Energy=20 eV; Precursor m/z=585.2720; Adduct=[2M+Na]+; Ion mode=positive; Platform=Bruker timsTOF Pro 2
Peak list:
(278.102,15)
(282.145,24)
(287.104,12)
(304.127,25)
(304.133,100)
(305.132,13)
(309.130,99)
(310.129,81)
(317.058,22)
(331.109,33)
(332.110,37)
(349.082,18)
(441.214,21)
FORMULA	C15H20FNO3
